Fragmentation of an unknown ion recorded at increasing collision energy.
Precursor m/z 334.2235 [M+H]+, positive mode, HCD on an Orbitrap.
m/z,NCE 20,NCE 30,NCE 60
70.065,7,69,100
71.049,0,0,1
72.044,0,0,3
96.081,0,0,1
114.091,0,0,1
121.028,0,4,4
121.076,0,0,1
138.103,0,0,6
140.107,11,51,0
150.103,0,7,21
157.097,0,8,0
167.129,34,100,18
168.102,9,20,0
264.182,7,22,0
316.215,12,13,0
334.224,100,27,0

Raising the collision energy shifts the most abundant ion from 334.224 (C17H28N5O2+) to 70.065 (C4H8N+).
formula	C17H27N5O2
smiles	CCCC(=O)N1CCCC1C(=O)NCc1nnc2n1CCCCC2
